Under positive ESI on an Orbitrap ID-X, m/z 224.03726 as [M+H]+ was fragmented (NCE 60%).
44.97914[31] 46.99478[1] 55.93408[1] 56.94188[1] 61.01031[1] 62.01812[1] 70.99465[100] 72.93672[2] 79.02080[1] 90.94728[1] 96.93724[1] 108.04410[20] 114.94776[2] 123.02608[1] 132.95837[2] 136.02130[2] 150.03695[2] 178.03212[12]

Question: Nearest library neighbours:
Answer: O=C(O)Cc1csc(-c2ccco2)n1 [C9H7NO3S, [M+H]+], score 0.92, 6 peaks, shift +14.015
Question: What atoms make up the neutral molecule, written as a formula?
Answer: C10H9NO3S
Question: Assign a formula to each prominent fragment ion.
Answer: 178.03212 C9H8NOS+
Question: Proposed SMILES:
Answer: Cc1ccc(-c2nc(CC(=O)O)cs2)o1
Question: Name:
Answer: [2-(5-methyl-2-furyl)-1,3-thiazol-4-yl]acetic acid
